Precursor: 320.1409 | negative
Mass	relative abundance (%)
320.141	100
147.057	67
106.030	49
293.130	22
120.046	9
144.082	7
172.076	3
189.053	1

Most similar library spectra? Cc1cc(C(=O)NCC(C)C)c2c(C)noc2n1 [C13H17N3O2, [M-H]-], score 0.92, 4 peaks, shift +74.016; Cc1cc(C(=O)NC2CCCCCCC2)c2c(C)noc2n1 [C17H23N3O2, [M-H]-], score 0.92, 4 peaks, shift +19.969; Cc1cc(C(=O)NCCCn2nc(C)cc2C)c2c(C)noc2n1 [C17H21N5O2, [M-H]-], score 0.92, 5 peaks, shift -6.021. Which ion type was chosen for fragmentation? [M-H]-. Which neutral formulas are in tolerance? C19H19N3O2 (+1.4 ppm), C13H21F2N3O4 (-5.7 ppm), C16H23N3O2S (-9.1 ppm), C10H22F3N3O5 (-9.3 ppm); 34 CHNOPSFCl formulas within 10 ppm. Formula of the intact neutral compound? C19H19N3O2. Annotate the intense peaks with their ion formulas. 293.130 C18H17N2O2-, 147.057 C8H7N2O-, 144.082 C10H10N-. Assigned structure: Cc1cc(C(=O)NCc2ccc3c(c2)CCC3)c2c(C)noc2n1. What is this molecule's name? N-[(2,3-dihydro-1H-inden-5-yl)methyl]-3,6-dimethyl-[1,2]oxazolo[5,4-b]pyridine-4-carboxamide. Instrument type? Bruker timsTOF Pro 2. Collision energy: 20 eV. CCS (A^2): 185.0.
